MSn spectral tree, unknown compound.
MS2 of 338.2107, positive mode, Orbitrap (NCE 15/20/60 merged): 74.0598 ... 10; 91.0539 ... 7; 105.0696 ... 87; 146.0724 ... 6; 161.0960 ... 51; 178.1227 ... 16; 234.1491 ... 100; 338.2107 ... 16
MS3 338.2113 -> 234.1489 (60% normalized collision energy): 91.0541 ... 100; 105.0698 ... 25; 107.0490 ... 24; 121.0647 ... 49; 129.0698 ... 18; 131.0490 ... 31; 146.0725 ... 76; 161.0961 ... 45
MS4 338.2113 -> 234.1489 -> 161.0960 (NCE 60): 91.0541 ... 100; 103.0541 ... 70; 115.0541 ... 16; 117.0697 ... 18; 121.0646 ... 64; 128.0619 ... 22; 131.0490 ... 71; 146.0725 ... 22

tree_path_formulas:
C22H28NO2+ -(C8H8)-> C14H20NO2+ -(C3H7NO)-> C11H13O+
{"adduct": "[M+H]+", "formula": "C22H27NO2", "smiles": "CCC(=O)N(C1CCc2c(cccc2OC)C1)C(C)c1ccccc1"}
